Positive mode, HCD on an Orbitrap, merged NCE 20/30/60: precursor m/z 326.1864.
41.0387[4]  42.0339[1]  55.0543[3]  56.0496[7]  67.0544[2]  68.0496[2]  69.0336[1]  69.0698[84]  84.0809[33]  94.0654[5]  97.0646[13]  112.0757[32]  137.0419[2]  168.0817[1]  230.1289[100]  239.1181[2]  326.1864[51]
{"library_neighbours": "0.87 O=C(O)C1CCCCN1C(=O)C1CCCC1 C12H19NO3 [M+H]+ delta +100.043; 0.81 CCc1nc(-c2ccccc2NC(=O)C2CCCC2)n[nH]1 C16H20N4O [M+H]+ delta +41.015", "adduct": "[M+H]+", "formula": "C19H23N3O2", "fragments": "230.1289 C13H16N3O+; 84.0809 C5H10N+; 69.0698 C5H9+", "rdbe": "10", "smiles": "O=C(C1CCCC1)N1CCC(c2noc(-c3ccccc3)n2)CC1", "name": "1-CYCLOPENTANECARBONYL-4-(5-PHENYL-1,2,4-OXADIAZOL-3-YL)PIPERIDINE"}
